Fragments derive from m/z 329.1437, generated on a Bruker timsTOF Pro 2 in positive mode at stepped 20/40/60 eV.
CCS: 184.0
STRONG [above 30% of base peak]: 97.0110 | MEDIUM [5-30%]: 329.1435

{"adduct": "[M+H]+", "formula": "C17H20N4OS", "name": "4-cyano-N-({1-[(thiophen-2-yl)methyl]piperidin-4-yl}methyl)-1H-pyrrole-2-carboxamide", "smiles": "N#Cc1c[nH]c(C(=O)NCC2CCN(Cc3cccs3)CC2)c1"}
